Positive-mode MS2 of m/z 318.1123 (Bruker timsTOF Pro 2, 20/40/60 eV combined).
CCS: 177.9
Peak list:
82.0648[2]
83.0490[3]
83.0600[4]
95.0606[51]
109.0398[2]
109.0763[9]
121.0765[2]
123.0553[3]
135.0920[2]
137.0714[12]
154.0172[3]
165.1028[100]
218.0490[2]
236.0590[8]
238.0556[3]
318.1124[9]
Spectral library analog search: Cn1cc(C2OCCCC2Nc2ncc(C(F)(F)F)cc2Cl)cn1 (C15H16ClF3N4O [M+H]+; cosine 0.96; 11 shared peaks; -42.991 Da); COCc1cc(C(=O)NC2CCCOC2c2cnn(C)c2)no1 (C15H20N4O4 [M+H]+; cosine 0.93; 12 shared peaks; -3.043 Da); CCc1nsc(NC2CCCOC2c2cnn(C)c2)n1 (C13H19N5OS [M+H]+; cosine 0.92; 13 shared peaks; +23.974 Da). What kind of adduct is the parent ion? [M+H]+. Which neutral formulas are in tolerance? C12H16F5NO3 (0.0 ppm), C15H16ClN5O (+2.2 ppm), C9H18ClF2N5O3 (-5.0 ppm), C8H12F5N7O (+8.4 ppm); 55 CHNOPSFCl formulas within 10 ppm. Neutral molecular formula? C15H16ClN5O. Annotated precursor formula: C15H17ClN5O+. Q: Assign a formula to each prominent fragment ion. 236.0590 C11H11ClN3O+; 165.1028 C9H13N2O+; 137.0714 C7H9N2O+; 109.0763 C6H9N2+; 95.0606 C5H7N2+; 83.0600 C4H7N2+; 83.0490 C5H7O+. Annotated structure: Cn1cc(C2OCCCC2Nc2ncc(C#N)cc2Cl)cn1.
